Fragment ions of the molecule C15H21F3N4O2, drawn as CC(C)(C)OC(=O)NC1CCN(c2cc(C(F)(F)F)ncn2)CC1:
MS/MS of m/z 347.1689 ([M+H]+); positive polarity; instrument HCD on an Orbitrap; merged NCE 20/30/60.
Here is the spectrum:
> 70.065	0.19
> 149.032	0.09
> 164.043	0.03
> 176.043	0.30
> 202.058	0.04
> 230.090	0.13
> 247.116	0.40
> 273.096	0.04
> 291.106	1.00
> 347.166	0.08
